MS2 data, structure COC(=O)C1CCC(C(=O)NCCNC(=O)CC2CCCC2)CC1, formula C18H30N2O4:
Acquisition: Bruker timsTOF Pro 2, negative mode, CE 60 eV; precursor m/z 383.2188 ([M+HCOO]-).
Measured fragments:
107.048 26
109.066 123 C7H9O-
126.093 68 C7H12NO-
152.071 999 C8H10NO2-
153.066 37 C7H9N2O2-
167.119 62 C9H15N2O-
169.135 109 C9H17N2O-
195.114 171 C10H15N2O2-
